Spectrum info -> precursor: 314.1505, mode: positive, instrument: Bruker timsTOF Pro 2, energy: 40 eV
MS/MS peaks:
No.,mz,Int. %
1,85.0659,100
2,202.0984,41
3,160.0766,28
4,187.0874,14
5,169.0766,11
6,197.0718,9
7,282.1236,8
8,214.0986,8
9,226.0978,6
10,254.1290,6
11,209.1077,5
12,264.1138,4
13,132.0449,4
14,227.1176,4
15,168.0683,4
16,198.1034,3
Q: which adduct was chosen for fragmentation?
[M+H]+
If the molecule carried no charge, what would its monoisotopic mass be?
313.1426
Loss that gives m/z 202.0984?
C6H8O2
Determine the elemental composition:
C17H19N3O3
Q: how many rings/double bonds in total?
10
Name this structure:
1-{3-[5-(1-methoxycyclobutyl)-1,2,4-oxadiazol-3-yl]phenyl}pyrrolidin-2-one
Please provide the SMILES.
COC1(c2nc(-c3cccc(N4CCCC4=O)c3)no2)CCC1
